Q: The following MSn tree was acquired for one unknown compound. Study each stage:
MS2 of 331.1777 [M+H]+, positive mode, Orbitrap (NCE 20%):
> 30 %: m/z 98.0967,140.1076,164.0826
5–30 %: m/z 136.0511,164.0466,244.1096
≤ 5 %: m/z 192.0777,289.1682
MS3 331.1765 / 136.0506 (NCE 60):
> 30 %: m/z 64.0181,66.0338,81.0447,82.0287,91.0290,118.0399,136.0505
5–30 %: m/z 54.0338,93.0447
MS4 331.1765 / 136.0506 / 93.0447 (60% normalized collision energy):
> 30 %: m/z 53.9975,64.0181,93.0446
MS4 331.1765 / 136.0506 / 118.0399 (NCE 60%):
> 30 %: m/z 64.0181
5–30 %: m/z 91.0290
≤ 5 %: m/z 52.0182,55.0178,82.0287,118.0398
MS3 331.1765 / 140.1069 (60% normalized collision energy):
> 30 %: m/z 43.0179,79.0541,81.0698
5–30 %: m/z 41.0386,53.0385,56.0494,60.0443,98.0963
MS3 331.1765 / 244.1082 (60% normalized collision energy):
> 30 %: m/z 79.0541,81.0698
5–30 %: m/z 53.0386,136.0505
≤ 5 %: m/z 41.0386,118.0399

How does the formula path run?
C17H23N4O3+, minus C11H17NO2 gives C6H6N3O+, minus CHNO gives C5H5N2+
C17H23N4O3+, minus C11H17NO2 gives C6H6N3O+, minus H2O gives C6H4N3+
C17H23N4O3+, minus C9H9N3O2 gives C8H14NO+
C17H23N4O3+, minus C4H9NO gives C13H14N3O2+
Formula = C17H22N4O3
Smiles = CCOc1ncccc1-c1noc(C(NC(C)=O)C2CCCC2)n1
